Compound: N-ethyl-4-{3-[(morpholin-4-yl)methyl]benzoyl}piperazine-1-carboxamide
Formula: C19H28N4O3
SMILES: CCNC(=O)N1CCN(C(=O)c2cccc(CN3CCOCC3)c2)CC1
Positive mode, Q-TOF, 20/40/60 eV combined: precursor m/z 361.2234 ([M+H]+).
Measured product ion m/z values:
91.0546 36 C7H7+
119.0496 100 C8H7O+
202.0866 3 C12H12NO2+
203.1180 7 C12H15N2O+
204.1025 9 C12H14NO2+
290.1867 18 C16H24N3O2+
361.2241 76 C19H29N4O3+
Collision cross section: 179.1
